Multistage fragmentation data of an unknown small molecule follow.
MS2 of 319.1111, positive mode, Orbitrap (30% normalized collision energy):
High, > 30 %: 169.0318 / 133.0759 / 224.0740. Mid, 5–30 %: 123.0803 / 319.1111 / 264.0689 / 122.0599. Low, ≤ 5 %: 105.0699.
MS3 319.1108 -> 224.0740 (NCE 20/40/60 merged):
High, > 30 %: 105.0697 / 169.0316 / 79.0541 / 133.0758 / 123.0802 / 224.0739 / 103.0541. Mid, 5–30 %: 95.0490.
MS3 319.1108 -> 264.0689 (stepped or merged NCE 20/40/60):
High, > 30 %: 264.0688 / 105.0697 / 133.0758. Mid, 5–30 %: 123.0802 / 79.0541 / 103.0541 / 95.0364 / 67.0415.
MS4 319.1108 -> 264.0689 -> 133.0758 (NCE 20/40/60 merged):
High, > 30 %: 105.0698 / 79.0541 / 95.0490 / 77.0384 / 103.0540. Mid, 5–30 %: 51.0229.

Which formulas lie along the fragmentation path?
C16H19N2O3S+ -(C5H5NO)-> C11H14NO2S+
C16H19N2O3S+ -(C3H5N)-> C13H14NO3S+
adduct	[M+H]+
formula	C16H18N2O3S
name	3-{[1-(3,4-dimethylbenzenesulfonyl)azetidin-3-yl]oxy}pyridine
smiles	c1(S(=O)(=O)N2CC(Oc3cccnc3)C2)ccc(C)c(C)c1
